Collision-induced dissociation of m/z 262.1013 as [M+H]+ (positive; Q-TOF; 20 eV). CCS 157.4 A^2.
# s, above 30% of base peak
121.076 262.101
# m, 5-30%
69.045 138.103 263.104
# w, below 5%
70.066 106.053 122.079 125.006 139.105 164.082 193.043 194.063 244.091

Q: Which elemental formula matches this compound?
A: C13H15N3OS
Q: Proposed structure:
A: C1CC(c2ncc[nH]2)N(C(=O)Cc2cccs2)C1
